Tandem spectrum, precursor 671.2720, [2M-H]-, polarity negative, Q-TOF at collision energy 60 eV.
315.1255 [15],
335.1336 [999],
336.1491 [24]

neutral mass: 336.1398
formula: C16H18F2N4O2
